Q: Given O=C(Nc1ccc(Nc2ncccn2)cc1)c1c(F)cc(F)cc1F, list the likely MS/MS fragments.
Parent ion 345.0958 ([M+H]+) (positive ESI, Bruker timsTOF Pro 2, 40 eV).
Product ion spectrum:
**intense, > 30 %** 345.0969 [C17H12F3N4O+] / 185.0830 / 170.0718 [C10H8N3+] / 159.0059 [C7H2F3O+]
**moderate, 5–30 %** 327.0862 [C17H10F3N4+] / 213.0776 [C11H9N4O+] / 188.0825
**faint, ≤ 5 %** 266.0669 [C13H9F3N2O+] / 160.0874 / 143.0608 / 131.0109 [C6H2F3+] / 109.0527 / 107.0609 [C6H7N2+]
CCS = 183.9
